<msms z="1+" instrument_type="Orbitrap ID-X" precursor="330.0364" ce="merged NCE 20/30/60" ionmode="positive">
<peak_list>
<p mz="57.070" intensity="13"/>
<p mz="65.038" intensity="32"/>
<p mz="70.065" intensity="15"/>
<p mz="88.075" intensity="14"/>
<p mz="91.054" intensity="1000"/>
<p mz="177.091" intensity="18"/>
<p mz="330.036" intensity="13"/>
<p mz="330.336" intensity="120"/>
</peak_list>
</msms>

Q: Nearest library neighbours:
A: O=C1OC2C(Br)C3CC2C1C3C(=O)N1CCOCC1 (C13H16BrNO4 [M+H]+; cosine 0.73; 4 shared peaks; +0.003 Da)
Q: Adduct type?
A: [M+H]+
Q: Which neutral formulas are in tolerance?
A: C11H8FN3O8 (-1.3 ppm), C15H8F5NS (-1.9 ppm), C14H11Cl2F2N3 (-2.1 ppm); 48 CHNOPSFCl formulas within 5 ppm
Q: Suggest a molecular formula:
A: C14H11Cl2F2N3
Q: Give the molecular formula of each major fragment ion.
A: 91.054 C7H7+
Q: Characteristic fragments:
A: 91.054 = benzyl/tropylium
Q: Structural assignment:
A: FC1(F)CN(Cc2ccccc2)Cc2c(Cl)nc(Cl)nc21
